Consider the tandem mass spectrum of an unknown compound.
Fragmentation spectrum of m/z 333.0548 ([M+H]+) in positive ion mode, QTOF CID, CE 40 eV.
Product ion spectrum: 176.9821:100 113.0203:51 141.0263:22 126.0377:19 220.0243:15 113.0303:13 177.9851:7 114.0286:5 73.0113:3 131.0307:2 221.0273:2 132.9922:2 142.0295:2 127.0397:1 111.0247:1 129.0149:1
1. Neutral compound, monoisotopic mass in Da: 332.0465
2. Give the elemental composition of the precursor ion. C13H15F2N2O2S2+
3. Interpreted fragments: 220.0243 C8H8F2NO2S+, 176.9821 C6H3F2O2S+, 126.0377 C6H8NS+, 114.0286 C6H4F2+
4. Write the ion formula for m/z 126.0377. C6H8NS+
5. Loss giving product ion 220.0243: C5H7NS
6. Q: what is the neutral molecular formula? C13H14F2N2O2S2
7. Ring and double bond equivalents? 7
8. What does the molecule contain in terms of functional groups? sulfonamide, benzene ring, thiazole, aryl fluoride
9. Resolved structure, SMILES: Cc1cnc(CCN(C)S(=O)(=O)c2ccc(F)c(F)c2)s1
